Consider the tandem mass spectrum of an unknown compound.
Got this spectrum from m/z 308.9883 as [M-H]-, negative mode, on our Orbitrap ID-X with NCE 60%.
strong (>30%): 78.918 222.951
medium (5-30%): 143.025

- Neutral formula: C12H11BrN2O3
- In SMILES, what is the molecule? CC(Cn1cnc2ccc(Br)cc2c1=O)C(=O)O
